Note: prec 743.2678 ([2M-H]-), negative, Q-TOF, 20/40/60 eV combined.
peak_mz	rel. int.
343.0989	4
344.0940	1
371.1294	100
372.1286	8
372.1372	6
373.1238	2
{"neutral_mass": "372.1368", "formula": "C17H20N6O2S"}
